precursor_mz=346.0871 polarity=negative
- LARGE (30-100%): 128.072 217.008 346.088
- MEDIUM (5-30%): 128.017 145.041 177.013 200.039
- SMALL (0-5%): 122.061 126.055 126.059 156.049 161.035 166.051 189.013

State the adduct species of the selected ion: [M-H]-
Which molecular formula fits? C16H17N3O4S
Elemental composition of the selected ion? C16H16N3O4S-
What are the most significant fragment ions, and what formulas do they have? 217.008 C10H5N2O2S-; 200.039 C8H10NO3S-; 128.072 C6H10NO2-
Structural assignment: O=C(O)C1CCN(C(=O)CSc2nnc(-c3ccccc3)o2)CC1
Best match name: 1-{2-[(5-phenyl-1,3,4-oxadiazol-2-yl)sulfanyl]acetyl}piperidine-4-carboxylic acid
MS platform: Bruker timsTOF Pro 2
Energy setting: 20/40/60 eV combined
Collision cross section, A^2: 179.9
